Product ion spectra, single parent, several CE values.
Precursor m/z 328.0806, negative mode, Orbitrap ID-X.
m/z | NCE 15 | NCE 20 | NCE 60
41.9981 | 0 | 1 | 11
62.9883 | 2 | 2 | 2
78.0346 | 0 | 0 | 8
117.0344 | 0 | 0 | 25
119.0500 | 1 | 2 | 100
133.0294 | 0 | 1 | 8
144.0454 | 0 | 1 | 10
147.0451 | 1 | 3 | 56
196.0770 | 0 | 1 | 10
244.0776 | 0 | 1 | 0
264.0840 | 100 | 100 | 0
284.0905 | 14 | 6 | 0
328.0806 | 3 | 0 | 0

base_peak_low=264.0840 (C14H12F2NO2-); base_peak_high=119.0500 (C8H7O-)
ADDUCT	[M-H]-
FRAGMENTS	284.0905 C14H13F3NO2-; 264.0840 C14H12F2NO2-; 196.0770 C13H10NO-; 147.0451 C9H7O2-; 119.0500 C8H7O-; 117.0344 C8H5O-; 41.9981 CNO-
FORMULA	C15H14F3NO4
SMILES	c1ccc2c(c1)OCC2C(=O)N1CCC(C(=O)O)(C(F)(F)F)C1
NAME	1-(2,3-dihydro-1-benzofuran-3-carbonyl)-3-(trifluoromethyl)pyrrolidine-3-carboxylic acid
